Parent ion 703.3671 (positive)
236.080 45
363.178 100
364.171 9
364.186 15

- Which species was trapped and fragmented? [2M+Na]+
- Molecular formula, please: C19H24N4O2
- Molecular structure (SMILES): O=C(NCc1nc2ccccc2n1C1CC1)N1CCC2(CCOC2)C1
- MS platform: Bruker timsTOF Pro 2
- Energy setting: 60 eV
- Collision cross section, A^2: 260.5
